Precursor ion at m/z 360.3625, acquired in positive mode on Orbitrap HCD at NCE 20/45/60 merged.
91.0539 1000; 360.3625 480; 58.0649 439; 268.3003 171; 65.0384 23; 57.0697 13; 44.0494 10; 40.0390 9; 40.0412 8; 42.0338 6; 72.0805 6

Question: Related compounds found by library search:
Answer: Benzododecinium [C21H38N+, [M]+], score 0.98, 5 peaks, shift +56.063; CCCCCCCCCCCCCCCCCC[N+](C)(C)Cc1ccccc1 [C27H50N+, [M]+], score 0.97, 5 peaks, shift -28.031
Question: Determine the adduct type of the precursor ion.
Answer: [M]+
Question: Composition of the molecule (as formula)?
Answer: C25H46N+
Question: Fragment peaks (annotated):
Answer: 268.3003 C18H38N+; 91.0539 C7H7+; 58.0649 C3H8N+
Question: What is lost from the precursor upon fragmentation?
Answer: C7H8 (toluene) to 268.3003
Question: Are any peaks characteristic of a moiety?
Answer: 91.0539 = benzyl/tropylium; 58.0649 = dimethyliminium
Question: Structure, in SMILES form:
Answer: CCCCCCCCCCCCCCCC[N+](C)(C)Cc1ccccc1
Question: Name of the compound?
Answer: Cetalkonium
